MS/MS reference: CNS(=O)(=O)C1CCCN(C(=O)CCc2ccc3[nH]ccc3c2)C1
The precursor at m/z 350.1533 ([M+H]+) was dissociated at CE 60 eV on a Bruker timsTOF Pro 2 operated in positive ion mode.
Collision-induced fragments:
strong (>30%): 130.065 [C9H8N+]
medium (5-30%): 84.081 [C5H10N+] 103.055
